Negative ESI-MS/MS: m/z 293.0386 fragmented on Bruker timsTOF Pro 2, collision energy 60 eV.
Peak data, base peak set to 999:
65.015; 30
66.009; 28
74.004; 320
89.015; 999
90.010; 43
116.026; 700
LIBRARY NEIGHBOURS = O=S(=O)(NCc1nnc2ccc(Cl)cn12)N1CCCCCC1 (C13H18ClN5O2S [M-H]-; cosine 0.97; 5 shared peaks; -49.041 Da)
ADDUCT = [M-H]-
NEUTRAL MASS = 294.0454
CANDIDATE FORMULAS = C11H11ClN6S (+1.5 ppm), C10H12ClF5O2 (+4.3 ppm), C17H11O3P (+4.4 ppm), C6H13F3N4O2S2 (+9.1 ppm); 67 CHNOPSFCl formulas within 10 ppm
FORMULA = C11H11ClN6S
PRECURSOR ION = C11H10ClN6S-
SMILES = CCc1nsc(NCc2nnc3ccc(Cl)cn23)n1
